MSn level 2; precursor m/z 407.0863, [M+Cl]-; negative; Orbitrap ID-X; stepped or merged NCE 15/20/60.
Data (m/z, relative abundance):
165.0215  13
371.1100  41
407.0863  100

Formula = C16H19ClF2N4O2
Smiles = Cn1c(CNC(=O)N2CCC(F)(F)C(CO)C2)nc2cccc(Cl)c21
